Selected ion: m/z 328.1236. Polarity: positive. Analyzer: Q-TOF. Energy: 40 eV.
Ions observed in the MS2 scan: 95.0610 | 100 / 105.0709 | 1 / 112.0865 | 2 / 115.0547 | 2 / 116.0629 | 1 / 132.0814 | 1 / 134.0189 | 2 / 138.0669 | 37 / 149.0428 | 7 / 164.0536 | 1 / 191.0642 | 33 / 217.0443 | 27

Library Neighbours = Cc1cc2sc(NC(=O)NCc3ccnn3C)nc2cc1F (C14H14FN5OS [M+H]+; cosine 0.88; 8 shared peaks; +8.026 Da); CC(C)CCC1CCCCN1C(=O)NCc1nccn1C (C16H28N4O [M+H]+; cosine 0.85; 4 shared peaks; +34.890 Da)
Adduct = [M+H]+
Candidate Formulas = C11H20F2N3O4P (+1.1 ppm), C16H17N5OS (+2.9 ppm), C8H18F5N5OS (+3.4 ppm), C15H16F3N3O2 (-9.6 ppm); 50 CHNOPSFCl formulas within 10 ppm
Formula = C16H17N5OS
Smiles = Cc1ccccc1-c1cnc(NC(=O)NCc2nccn2C)s1
